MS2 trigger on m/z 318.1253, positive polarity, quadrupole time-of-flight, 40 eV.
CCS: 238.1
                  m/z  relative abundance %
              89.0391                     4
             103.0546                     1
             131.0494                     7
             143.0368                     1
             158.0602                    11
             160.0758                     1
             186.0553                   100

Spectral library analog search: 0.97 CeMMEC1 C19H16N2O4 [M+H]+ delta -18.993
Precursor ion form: [M+H]+
State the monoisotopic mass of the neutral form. 317.1176
Composition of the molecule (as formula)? C16H16FN3O3
Structure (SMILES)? Cn1cc(C(=O)N2CC(F)CC2C(N)=O)c2ccccc2c1=O
Common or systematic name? (2S,4R)-4-fluoro-1-(2-methyl-1-oxo-1,2-dihydroisoquinoline-4-carbonyl)pyrrolidine-2-carboxamide
